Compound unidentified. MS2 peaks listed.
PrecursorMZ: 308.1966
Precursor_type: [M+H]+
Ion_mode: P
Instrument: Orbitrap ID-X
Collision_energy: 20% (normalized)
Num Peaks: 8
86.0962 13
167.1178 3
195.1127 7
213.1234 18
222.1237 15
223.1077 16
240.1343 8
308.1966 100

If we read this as [M+H]+, the neutral should be 308.1966 - 1.0073 = 307.1893 Da.
A 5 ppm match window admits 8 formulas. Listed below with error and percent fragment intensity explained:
C14H27F2N3S -0.2 ppm, 69%
C16H25N3O3 -0.9 ppm, 100%
C11H26ClN7O +1.9 ppm, 35%
C10H26N7O2P +2.5 ppm, 38%
C9H22FN9O2 +4.1 ppm, 47%
Unlike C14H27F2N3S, C16H25N3O3 can explain m/z 195.1127, namely as C10H15N2O2+.
Going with C16H25N3O3 here - most fragments fit it, -0.9 ppm off, RDBE 6.
Fragment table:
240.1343 C11H18N3O3+, loss of C5H8
223.1077 C11H15N2O3+, loss of C5H11N
222.1237 C11H16N3O2+, loss of C5H10O
195.1127 C10H15N2O2+, loss of C6H11NO
86.0962 C5H12N+, loss of C11H14N2O3; leucine/isoleucine immonium
Note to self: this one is CC1CCCCC12NC(=O)N(CC(=O)NC1CCCC1)C2=O, C16H25N3O3.
